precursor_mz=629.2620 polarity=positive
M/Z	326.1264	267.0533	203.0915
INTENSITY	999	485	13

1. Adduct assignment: [2M+Na]+
2. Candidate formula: C11H21N5O3S
3. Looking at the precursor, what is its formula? C22H42N10NaO6S2+
4. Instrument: Bruker timsTOF Pro 2
5. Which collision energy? 20/40/60 eV combined
6. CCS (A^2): 226.1
